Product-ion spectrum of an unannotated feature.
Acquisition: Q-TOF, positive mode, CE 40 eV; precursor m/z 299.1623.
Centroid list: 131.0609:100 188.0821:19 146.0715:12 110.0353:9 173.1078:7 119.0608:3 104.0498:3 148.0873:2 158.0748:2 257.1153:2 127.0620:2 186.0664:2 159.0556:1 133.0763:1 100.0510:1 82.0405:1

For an [M+H]+ ion, the uncharged species has mass 299.1623 - 1.0073 = 298.1550 Da.
Searched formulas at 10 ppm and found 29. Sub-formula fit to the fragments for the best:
C12H19FN6O2 -1.1 ppm, 85%
C15H18N6O +2.7 ppm, 99%
C13H23N4O2P -2.8 ppm, 85%
C12H22N6OS -8.6 ppm, 86%
Given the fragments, C15H18N6O is the most plausible formula (+2.7 ppm; RDBE 10).
Breaking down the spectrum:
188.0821 C10H10N3O+, loss of C5H9N3
173.1078 C11H13N2+, loss of C4H6N4O
146.0715 C8H8N3+, loss of C7H11N3O
131.0609 C8H7N2+, loss of C7H12N4O
110.0353 C4H4N3O+, loss of C11H15N3
Fragments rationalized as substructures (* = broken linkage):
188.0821 *CC(=O)NCc1nc2ccccc2n1*
173.1078 *Cc1nc2ccccc2n1C(C)C
146.0715 *NCc1nc2ccccc2n1*
131.0609 *Cc1nc2ccccc2n1*
Output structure CC(C)n1c(CNC(=O)Cn2cncn2)nc2ccccc21, formula C15H18N6O.
Similar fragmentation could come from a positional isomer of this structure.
